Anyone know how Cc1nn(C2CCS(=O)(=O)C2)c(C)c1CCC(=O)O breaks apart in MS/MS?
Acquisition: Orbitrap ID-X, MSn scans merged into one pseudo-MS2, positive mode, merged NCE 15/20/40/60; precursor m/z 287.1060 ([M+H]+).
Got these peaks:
strong (>30%): 109.076 119.016 287.106
medium (5-30%): 55.054 169.097 227.085
weak (<5%): 68.049 71.049
